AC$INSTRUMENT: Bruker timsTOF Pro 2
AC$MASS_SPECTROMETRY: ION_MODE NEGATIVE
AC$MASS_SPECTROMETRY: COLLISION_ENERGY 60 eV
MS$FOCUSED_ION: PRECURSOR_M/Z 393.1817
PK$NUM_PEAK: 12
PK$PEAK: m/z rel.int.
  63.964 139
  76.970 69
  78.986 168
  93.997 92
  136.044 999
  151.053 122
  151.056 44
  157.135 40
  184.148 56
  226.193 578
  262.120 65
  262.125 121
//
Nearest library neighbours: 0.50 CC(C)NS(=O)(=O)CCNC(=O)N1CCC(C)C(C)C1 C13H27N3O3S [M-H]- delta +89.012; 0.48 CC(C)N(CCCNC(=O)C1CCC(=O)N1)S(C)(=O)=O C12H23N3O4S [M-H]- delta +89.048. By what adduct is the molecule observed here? [M+HCOO]-. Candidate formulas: C14H28N4O4S (+1.1 ppm), C17H24F4N2O (+2.9 ppm), C9H23F3N8O3 (-2.9 ppm), C16H26F2N2O4 (-7.4 ppm), C17H30ClFN2S (+9.4 ppm); 41 CHNOPSFCl formulas within 10 ppm. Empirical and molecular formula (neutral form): C14H28N4O4S. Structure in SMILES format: CC(C)N(CCCNC(=O)C1CCCN(C(N)=O)C1)S(C)(=O)=O.
